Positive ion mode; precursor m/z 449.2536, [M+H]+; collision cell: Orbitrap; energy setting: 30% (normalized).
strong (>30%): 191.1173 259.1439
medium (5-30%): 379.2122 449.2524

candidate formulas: C23H36ClF3N2O (-1.1 ppm), C21H40F4OS2 (+1.5 ppm), C26H32N4O3 (-2.5 ppm), C20H37ClF4N2O2 (-3.7 ppm); 58 CHNOPSFCl formulas within 5 ppm
formula: C26H32N4O3
fragments: 379.2122 C22H27N4O2+, 259.1439 C15H19N2O2+, 191.1173 C11H15N2O+
smiles: c1(N2CC(C(=O)N3CCN(c4cccc(C)c4)CC3)CC2=O)cccc(NC(=O)C(C)C)c1
name: 2-METHYL-N-(3-{4-[4-(3-METHYLPHENYL)PIPERAZINE-1-CARBONYL]-2-OXOPYRROLIDIN-1-YL}PHENYL)PROPANAMIDE
